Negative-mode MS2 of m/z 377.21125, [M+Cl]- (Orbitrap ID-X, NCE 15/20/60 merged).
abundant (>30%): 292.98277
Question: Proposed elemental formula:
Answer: C20H30N4O
